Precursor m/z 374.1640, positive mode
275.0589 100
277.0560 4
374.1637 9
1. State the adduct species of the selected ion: [M+H]+
2. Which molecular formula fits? C20H24ClN3O2
3. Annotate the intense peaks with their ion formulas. 275.0589 C14H12ClN2O2+
4. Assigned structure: CC1CCCCN1C(=O)c1ccc(NCc2ccn(C)c(=O)c2)cc1Cl
5. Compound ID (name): 4-({[3-chloro-4-(2-methylpiperidine-1-carbonyl)phenyl]amino}methyl)-1-methyl-1,2-dihydropyridin-2-one
6. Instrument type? Bruker timsTOF Pro 2
7. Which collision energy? 20 eV
8. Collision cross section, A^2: 181.0
